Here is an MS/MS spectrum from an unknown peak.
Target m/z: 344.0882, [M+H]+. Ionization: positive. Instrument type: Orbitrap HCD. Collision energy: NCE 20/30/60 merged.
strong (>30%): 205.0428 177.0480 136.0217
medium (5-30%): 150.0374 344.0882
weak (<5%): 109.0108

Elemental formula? C17H17N3OS2
Propose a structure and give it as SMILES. c1(N(C)CC(=O)Nc2ccccc2SC)nc2ccccc2s1
